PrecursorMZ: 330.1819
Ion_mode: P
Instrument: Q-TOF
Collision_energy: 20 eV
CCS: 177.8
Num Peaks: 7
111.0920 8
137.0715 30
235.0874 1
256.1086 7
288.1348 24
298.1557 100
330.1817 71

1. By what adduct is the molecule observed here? [M+H]+
2. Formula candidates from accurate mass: C18H23N3O3 (+2.1 ppm), C13H29FNO5P (-6.4 ppm), C18H26ClF2N (+7.4 ppm), C13H29F2N3S2 (-7.5 ppm); 35 CHNOPSFCl formulas within 10 ppm
3. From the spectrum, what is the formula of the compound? C18H23N3O3
4. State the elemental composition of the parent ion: C18H24N3O3+
5. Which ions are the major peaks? 298.1557 C17H20N3O2+; 288.1348 C15H18N3O3+; 137.0715 C7H9N2O+
6. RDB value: 9
7. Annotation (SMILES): COC(=O)c1ccc(C(C)C)c(NC(=O)c2c(C)nn(C)c2C)c1
